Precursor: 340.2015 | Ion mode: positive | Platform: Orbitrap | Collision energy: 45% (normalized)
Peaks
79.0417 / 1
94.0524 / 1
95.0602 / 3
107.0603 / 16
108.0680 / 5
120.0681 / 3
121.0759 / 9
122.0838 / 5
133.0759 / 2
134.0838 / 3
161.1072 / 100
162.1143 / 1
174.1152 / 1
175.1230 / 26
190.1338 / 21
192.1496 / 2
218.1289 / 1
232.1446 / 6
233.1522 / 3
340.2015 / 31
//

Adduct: [M+H]+. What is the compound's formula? C20H25N3O2. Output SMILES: Cc1ccccc1OCC(=O)NCC1CCN(c2ccncc2)CC1.
